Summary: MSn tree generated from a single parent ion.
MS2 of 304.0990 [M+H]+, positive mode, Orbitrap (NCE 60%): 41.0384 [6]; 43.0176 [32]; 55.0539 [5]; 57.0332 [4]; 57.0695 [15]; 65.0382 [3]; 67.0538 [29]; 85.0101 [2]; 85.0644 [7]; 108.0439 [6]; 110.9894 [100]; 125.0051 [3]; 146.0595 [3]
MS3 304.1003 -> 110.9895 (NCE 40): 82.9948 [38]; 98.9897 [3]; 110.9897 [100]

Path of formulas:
C16H18NO3S+ -(C11H15NO2)-> C5H3OS+
Q: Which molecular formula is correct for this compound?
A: C16H17NO3S
Q: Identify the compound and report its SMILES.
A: O=C(Nc1ccc(OCC2CCCO2)cc1)c1cccs1
